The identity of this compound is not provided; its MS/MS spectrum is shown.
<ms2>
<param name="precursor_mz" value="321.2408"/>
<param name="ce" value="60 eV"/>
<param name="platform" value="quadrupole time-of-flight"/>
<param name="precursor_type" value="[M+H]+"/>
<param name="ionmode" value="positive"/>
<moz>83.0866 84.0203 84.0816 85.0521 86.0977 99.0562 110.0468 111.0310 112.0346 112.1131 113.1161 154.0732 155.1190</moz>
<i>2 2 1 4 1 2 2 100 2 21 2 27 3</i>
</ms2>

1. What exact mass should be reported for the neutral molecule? 320.2325
2. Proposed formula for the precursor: C16H29N6O+
3. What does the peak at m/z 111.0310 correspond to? C3H3N4O+
4. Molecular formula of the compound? C16H28N6O
5. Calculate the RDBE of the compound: 6
6. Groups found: tertiary amine; urea; piperidine
7. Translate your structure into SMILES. O=C(NCCN1CCCCC1)Nc1ncn(C2CCCCC2)n1
8. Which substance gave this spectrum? 3-(1-cyclohexyl-1H-1,2,4-triazol-3-yl)-1-[2-(piperidin-1-yl)ethyl]urea
